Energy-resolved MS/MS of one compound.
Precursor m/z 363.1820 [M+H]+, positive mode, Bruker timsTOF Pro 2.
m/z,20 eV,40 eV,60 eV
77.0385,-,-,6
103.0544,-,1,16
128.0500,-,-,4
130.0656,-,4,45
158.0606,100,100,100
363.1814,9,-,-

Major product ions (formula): 158.0606 C10H8NO+; 130.0656 C9H8N+
Which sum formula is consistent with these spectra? C21H22N4O2
Identify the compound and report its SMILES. Cn1cc(C(=O)N2CCC(C(=O)Nc3ccccn3)CC2)c2ccccc21
